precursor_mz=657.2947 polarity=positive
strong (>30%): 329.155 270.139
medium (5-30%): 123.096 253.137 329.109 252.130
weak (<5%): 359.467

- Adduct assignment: [2M+H]+
- Theoretical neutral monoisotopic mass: 328.1423
- What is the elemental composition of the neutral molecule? C18H20N2O4
- Instrument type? Bruker timsTOF Pro 2
- Which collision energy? 60 eV
- CCS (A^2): 231.9
